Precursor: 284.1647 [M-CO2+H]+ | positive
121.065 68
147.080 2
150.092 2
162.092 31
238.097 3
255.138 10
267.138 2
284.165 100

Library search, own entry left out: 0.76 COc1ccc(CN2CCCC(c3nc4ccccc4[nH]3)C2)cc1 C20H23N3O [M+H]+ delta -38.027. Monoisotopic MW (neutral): 327.1471. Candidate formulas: C19H21NO4 (+0.6 ppm), C9H22FN7O3S (-5.0 ppm), C10H26N5O3PS (-6.6 ppm); 40 CHNOPSFCl formulas within 10 ppm. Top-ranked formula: C19H21NO4. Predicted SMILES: c12cccc(OC)c1CCN(C(C(=O)O)c1cccc(OC)c1)C2. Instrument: Bruker timsTOF Pro 2. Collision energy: 20 eV. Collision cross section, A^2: 170.5.
